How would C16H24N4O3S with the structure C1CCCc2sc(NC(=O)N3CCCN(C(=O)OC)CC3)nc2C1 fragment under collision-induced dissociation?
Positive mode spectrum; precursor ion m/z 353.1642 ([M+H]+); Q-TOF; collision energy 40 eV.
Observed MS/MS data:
strong (>30%): 195.060
medium (5-30%): 127.087 159.114 197.056
weak (<5%): 99.093 116.072
CCS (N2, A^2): 180.5
